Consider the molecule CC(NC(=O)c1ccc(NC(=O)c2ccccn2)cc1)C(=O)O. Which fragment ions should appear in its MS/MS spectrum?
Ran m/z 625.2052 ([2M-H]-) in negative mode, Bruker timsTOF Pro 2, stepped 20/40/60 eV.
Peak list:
|M/Z|abundance (%)|annotation|
|:-:|:-:|:-:|
|197.072|19|C12H9N2O-|
|268.099|3||
|268.111|15|C15H14N3O2-|
|312.099|100|C16H14N3O4-|
